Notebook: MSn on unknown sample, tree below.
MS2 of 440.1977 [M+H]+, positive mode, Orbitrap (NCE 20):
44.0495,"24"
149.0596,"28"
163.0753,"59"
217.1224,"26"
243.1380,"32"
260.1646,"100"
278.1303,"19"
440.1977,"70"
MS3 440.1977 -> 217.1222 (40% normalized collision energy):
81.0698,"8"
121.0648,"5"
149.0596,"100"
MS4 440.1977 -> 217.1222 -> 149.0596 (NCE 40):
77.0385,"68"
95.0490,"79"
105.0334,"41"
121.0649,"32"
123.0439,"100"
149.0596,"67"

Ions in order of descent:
C24H27FN3O4+ -(C10H10FN3O2)-> C14H17O2+ -(C5H8)-> C9H9O2+
What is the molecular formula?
C24H26FN3O4
Structure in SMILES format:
CC1c2cc3c(cc2C2(CCCC2)CN1C(=O)Nc1ccc(F)c(C(N)=O)c1)OCCO3
